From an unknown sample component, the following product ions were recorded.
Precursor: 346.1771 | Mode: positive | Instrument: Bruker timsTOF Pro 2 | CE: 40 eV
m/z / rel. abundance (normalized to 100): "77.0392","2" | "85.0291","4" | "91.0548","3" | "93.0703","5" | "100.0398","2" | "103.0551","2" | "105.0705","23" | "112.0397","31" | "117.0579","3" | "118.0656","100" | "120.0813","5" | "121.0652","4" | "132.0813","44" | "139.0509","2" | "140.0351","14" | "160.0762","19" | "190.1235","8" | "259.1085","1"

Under [M+H]+, neutral M equals 346.1771 - 1.0073 = 345.1698 Da.
Candidates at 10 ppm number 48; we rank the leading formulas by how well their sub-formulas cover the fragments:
C12H24N7O3P +5.8 ppm, 100%
C18H23N3O4 +2.8 ppm, 99%
C11H20FN9O3 +7.3 ppm, 99%
C13H21F2N7O2 -7.7 ppm, 94%
C13H24ClN7O2 +5.3 ppm, 93%
Fragment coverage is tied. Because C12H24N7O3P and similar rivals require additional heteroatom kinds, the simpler C18H23N3O4 is chosen (+2.8 ppm; RDBE 9).
Taking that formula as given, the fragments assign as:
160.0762 C10H10NO+, loss of C8H14N2O3
132.0813 C9H10N+, loss of C9H14N2O4
118.0656 C8H8N+, loss of C10H16N2O4
112.0397 C5H6NO2+, loss of C13H18N2O2
105.0705 C8H9+, loss of C10H15N3O4
Rough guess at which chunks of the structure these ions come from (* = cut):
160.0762 *CC(=O)NCc1ccccc1C*
118.0656 *Cc1ccccc1CN*
112.0397 *COc1cc(C)on1
105.0705 *Cc1ccccc1C*
On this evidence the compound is 2-[(5-methyl-1,2-oxazol-3-yl)oxy]-N-({2-[(morpholin-4-yl)methyl]phenyl}methyl)acetamide (C18H23N3O4), SMILES Cc1cc(OCC(=O)NCc2ccccc2CN2CCOCC2)no1.
